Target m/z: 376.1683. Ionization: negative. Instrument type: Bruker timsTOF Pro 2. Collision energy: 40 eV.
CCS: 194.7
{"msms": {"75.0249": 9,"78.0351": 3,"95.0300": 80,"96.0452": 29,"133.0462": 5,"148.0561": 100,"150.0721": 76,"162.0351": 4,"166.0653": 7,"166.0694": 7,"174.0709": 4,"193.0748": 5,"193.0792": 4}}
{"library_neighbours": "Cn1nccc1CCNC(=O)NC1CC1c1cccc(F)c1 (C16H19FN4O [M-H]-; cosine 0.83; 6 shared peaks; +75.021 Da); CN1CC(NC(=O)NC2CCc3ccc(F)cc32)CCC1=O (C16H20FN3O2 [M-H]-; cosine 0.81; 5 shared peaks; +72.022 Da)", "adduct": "[M+HCOO]-", "formula": "C18H22FN3O2", "precursor_ion": "C19H23FN3O4-", "fragments": "166.0694 C9H9FNO-, 150.0721 C9H9FN-, 148.0561 C9H7FN-, 96.0452 C5H6NO-, 95.0300 C6H4F-", "smiles": "C1(NC(=O)NC(CC)c2c(C)noc2C)CC1c1cccc(F)c1"}
